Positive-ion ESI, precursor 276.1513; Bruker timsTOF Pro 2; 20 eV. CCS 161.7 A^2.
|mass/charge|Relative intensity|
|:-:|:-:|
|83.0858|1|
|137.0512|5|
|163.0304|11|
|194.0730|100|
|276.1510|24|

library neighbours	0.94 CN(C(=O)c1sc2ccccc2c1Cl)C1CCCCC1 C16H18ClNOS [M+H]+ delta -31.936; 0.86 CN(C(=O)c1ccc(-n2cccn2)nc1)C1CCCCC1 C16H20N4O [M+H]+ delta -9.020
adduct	[M+H]+
candidate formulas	C7H20ClF2N7 (+1.3 ppm), C12H19F2N3O2 (-1.9 ppm), C15H18FN3O (+2.3 ppm); 13 CHNOPSFCl formulas within 10 ppm
formula	C15H18FN3O
groups	amide, benzene ring, imidazole, aryl fluoride
smiles	O=C(c1ccc2[nH]cnc2c1F)N(C)C1(C)CCCC1
